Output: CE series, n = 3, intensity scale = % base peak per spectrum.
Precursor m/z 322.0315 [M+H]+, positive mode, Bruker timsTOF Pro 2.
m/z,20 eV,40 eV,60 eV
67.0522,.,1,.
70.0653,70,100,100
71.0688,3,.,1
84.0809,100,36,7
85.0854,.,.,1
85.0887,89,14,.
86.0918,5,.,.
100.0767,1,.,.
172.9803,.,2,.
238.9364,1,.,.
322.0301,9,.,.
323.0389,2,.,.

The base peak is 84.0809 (C5H10N+) when the collision energy is low and 70.0653 (C4H8N+) when it is high.
Fragments	85.0887 C5H11N+; 84.0809 C5H10N+; 70.0653 C4H8N+
Formula	C12H13ClFNO4S
Smiles	CCN(C1CC1)S(=O)(=O)c1cc(F)c(Cl)c(C(=O)O)c1
